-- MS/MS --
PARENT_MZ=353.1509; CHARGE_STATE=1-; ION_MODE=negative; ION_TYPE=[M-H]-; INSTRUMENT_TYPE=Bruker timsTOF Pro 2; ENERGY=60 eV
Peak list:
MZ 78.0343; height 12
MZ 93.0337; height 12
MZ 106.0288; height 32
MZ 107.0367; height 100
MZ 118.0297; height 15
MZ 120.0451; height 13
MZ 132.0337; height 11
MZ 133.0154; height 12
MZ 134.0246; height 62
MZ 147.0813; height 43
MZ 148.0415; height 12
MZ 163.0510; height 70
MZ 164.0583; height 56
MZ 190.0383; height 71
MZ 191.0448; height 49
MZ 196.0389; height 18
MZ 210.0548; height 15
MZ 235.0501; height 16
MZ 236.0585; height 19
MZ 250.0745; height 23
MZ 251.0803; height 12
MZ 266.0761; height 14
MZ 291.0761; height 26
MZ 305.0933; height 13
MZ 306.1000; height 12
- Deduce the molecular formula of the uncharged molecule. C20H22N2O4
- In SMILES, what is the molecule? C1(c2oc(C3CC3)cc2C(=O)Nc2ccc(OC)cc2C(=O)NC)CC1
- Best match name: 2,5-dicyclopropyl-N-[4-methoxy-2-(methylcarbamoyl)phenyl]furan-3-carboxamide
